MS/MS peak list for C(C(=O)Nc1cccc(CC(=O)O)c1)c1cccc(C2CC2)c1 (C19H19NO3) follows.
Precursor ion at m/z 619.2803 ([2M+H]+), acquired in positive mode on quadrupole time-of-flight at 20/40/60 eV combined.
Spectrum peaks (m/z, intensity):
108.080[5] = C7H10N+ | 129.069[2] = C10H9+ | 144.082[4] = C10H10N+ | 264.140[27] = C18H18NO+ | 310.145[100] = C19H20NO3+
Collision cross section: 247.7
